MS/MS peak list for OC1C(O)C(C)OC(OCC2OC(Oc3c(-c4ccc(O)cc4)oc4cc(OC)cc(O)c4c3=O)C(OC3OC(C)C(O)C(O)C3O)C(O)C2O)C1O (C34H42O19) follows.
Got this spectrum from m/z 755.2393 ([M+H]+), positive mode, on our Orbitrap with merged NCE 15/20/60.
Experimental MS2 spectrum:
71.049 (7), 85.028 (7), 129.054 (7), 147.065 (4), 258.052 (3), 286.048 (4), 301.071 (100), 463.124 (11)
